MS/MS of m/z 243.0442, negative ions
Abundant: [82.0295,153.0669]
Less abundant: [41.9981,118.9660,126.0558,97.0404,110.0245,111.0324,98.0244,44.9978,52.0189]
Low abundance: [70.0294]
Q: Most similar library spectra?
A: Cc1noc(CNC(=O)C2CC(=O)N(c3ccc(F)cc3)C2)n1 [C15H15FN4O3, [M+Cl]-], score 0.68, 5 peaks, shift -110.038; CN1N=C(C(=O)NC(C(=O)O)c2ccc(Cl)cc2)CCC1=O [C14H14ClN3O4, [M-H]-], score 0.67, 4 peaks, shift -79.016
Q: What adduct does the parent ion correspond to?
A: [M-H]-
Q: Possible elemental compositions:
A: C12H9ClN4 (-0.4 ppm), C9H12N2O4S (-1.2 ppm), C7H6F2N6O2 (-2.3 ppm); 14 CHNOPSFCl formulas within 5 ppm
Q: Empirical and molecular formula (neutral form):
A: C9H12N2O4S
Q: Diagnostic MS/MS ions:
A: 41.9981 = cyanate
Q: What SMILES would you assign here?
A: O=C1CCC(C(=O)N2CSCC2C(=O)O)N1
Q: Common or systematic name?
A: Pidotimod
Q: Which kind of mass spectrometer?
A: Orbitrap ID-X
Q: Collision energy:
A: NCE 60%
